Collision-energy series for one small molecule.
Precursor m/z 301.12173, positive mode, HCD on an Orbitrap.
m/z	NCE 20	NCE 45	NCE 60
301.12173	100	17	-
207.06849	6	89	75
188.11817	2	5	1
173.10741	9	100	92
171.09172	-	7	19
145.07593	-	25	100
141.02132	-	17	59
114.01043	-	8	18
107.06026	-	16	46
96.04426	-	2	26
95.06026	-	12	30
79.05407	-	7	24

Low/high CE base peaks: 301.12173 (C16H18ClN4+) / 145.07593 (C9H9N2+).
- Ion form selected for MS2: [M+H]+
- Empirical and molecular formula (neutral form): C16H17ClN4
- SMILES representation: Clc1cnccc1N1CCC2CN(c3ccccn3)CC21
- Substance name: 3-chloro-4-[5-(pyridin-2-yl)-octahydropyrrolo[3,4-b]pyrrol-1-yl]pyridine
